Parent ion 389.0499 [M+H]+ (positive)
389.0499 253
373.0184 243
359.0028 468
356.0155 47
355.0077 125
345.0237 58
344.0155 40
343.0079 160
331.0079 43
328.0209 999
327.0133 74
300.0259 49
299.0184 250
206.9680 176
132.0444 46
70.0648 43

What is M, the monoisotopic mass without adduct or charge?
388.0423
Formula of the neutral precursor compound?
C18H17BrN2O3
Can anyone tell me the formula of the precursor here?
C18H18BrN2O3+
For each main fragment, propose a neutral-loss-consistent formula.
373.0184 C17H14BrN2O3+, 359.0028 C16H12BrN2O3+, 355.0077 C17H12BrN2O2+, 343.0079 C16H12BrN2O2+, 328.0209 C16H13BrN2O+, 327.0133 C16H12BrN2O+, 299.0184 C15H12BrN2+, 206.9680 C9H6BrN+
What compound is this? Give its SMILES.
COc1cc(Nc2ccnc3ccc(Br)cc23)cc(OC)c1OC
Substance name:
SGC-GAK-1
Instrument:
Orbitrap ID-X
Collision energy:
NCE 45%
